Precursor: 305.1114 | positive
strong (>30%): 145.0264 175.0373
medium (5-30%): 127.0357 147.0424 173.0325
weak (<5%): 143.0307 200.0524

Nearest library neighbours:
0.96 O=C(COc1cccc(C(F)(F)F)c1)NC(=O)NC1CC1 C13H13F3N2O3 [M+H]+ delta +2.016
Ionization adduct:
[M+H]+
Q: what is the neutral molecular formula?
C13H15F3N2O3
Which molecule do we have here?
3-propyl-1-{2-[3-(trifluoromethyl)phenoxy]acetyl}urea
Which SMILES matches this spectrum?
CCCNC(=O)NC(=O)COc1cccc(C(F)(F)F)c1
Instrument:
Bruker timsTOF Pro 2
Energy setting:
40 eV
CCS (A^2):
170.1
